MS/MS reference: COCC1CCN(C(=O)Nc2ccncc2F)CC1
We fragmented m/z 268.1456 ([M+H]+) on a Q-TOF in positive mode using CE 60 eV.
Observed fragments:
mass/charge	rel. int. [%]
77.0390	7
79.0549	15
80.0520	3
81.0700	9
82.0658	4
84.0247	11
91.0297	4
96.0247	10
96.0813	3
98.0971	6
111.0359	4
114.0357	6
119.0242	6
139.0310	100
